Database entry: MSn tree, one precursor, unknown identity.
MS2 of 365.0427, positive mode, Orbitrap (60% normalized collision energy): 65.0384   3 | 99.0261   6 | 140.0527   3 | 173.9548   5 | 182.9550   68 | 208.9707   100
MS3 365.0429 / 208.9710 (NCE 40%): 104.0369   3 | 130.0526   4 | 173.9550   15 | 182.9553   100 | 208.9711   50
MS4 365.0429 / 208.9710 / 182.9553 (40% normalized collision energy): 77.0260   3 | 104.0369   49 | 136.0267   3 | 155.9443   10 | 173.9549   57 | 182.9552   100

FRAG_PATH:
C15H18BrN4S+, minus C7H12N2S gives C8H6BrN2+, minus C2H2 gives C6H4BrN2+
1. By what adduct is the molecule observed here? [M+H]+
2. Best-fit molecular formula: C15H17BrN4S
3. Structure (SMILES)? Cc1nc(C)c(CCNCc2cn3ccc(Br)cc3n2)s1
